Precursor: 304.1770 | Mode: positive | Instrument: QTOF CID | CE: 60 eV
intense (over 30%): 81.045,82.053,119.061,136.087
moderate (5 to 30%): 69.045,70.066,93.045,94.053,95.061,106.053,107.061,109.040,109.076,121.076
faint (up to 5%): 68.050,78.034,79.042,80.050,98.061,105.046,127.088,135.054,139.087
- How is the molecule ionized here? [M+H]+
- Empirical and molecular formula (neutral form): C15H21N5O2
- Assigned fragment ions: 136.087 C7H10N3+; 119.061 C7H7N2+; 82.053 C4H6N2+
- rdbe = 8
- Propose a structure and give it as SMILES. Cc1nn(C)c(C)c1OCC(=O)N1CCCC1c1ncc[nH]1
